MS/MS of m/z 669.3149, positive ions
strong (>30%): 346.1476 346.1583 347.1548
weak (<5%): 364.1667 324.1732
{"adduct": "[2M+Na]+", "neutral_mass": "323.1634", "formula": "C19H21N3O2", "precursor_ion": "C38H42N6NaO4+", "instrument": "Bruker timsTOF Pro 2", "collision_energy": "20/40/60 eV combined", "ccs": "258.7"}
